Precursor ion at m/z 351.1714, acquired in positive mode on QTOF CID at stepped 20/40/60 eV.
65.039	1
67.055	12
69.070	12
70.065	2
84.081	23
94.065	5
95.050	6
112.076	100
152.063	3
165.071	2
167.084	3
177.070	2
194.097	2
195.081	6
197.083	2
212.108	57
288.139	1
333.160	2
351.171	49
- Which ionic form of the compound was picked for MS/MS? [M+H]+
- What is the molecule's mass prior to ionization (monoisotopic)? 350.1630
- Which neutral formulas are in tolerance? C21H22N2O3 (+3.1 ppm), C16H22F4N2O2 (+6.8 ppm), C18H23F5O (-7.9 ppm); 55 CHNOPSFCl formulas within 10 ppm
- Which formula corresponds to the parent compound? C21H22N2O3
- Top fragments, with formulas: 212.108 C14H14NO+, 112.076 C6H10NO+, 84.081 C5H10N+, 69.070 C5H9+, 67.055 C5H7+
- Identify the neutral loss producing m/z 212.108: C7H9NO2
- Top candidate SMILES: O=C1CCCCC(C(=O)Nc2cccc(-c3ccc4c(c3)CCO4)c2)N1
